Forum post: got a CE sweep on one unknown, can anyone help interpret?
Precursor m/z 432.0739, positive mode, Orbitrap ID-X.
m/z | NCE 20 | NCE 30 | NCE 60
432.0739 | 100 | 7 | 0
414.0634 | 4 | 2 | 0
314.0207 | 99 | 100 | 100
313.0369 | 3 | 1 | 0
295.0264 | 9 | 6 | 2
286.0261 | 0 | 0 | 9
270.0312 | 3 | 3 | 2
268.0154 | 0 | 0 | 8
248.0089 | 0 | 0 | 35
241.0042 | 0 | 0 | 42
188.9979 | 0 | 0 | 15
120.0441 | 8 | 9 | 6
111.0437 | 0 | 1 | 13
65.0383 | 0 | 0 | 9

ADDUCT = [M+H]+
FRAGMENTS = 248.0089 C11H4F2N3S+
FORMULA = C19H12F3N5O2S
SMILES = O=C(NN=Cc1cccc(O)c1)c1cc2nc(-c3cccs3)cc(C(F)(F)F)n2n1
